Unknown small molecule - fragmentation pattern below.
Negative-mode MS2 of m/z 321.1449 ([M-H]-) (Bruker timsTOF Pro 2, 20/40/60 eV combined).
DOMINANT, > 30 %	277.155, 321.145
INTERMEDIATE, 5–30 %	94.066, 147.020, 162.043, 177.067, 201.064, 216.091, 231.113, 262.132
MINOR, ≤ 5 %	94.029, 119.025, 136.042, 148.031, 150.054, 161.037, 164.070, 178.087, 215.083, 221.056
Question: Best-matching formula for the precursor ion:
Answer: C16H21N2O5-
Question: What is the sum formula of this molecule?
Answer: C16H22N2O5
Question: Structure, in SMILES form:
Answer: CCOC1CC(NC(=O)c2cc(OC)ccn2)(C(=O)O)C1(C)C
